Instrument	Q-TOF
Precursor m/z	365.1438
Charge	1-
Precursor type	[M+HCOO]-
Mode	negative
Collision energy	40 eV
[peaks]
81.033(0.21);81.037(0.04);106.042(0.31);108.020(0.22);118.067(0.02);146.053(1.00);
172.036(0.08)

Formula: C16H18F2N4O
Fragments: 146.053 C5H6F2N3-, 108.020 C4H2N3O-, 81.033 C5H5O-
Smiles: c1cccc(C2(NC(=O)Nc3cnn(CC(F)F)c3)CCC2)c1
Name: 1-[1-(2,2-difluoroethyl)-1H-pyrazol-4-yl]-3-(1-phenylcyclobutyl)urea
